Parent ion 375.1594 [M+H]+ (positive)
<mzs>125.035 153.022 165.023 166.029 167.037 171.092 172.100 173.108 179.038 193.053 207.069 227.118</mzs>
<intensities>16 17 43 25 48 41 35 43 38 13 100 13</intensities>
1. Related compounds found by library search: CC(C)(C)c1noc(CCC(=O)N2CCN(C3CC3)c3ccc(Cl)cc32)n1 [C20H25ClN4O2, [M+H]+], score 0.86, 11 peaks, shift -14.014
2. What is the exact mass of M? 374.1510
3. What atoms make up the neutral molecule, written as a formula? C19H23ClN4O2
4. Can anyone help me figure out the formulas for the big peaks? 207.069 C11H12ClN2+, 179.038 C9H8ClN2+, 173.108 C11H13N2+, 172.100 C11H12N2+, 171.092 C11H11N2+, 167.037 C8H8ClN2+, 165.023 C8H6ClN2+, 125.035 C5H5N2O2+
5. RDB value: 10
6. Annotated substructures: amide; aniline nitrogen; benzene ring; aryl chloride
7. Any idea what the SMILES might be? CC(C)c1noc(CCC(=O)N2CCN(C3CC3)c3ccc(Cl)cc32)n1
8. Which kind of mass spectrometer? Bruker timsTOF Pro 2
9. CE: 60 eV
10. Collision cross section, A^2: 194.8
